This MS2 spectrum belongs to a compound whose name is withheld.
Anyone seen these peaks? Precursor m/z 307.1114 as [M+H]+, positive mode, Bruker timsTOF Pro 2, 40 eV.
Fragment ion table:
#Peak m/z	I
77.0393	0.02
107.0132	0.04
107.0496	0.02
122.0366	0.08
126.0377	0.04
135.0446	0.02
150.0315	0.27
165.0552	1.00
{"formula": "C15H18N2O3S", "smiles": "N(C(=O)c1c(OC)cccc1OC)C(C)c1csc(C)n1", "name": "2,6-dimethoxy-N-[1-(2-methyl-1,3-thiazol-4-yl)ethyl]benzamide"}
